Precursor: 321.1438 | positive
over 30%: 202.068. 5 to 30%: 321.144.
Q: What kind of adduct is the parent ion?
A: [M+H]+
Q: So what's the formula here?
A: C17H21FN2OS
Q: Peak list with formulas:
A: 202.068 C12H12NS+
Q: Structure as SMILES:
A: OCC1CC(F)CN1Cc1csc(CCc2ccccc2)n1
Q: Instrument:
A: Orbitrap ID-X
Q: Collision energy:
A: 30% (normalized)
